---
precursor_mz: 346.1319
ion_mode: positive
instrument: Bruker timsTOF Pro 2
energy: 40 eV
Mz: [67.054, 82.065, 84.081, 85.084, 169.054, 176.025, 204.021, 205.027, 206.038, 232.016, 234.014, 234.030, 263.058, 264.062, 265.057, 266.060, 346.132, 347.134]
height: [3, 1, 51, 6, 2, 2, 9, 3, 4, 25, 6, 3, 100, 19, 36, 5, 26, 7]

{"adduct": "[M+H]+", "candidate_formulas": "C18H20ClN3O2 (+0.6 ppm), C16H25ClNO3P (-4.2 ppm), C11H14F3N9O (-7.9 ppm), C21H16FN3O (-9.0 ppm); 65 CHNOPSFCl formulas within 10 ppm", "formula": "C18H20ClN3O2", "precursor_ion": "C18H21ClN3O2+", "smiles": "CN(C(=O)c1ccc(Oc2ccncc2)c(Cl)c1)C1CCNCC1"}
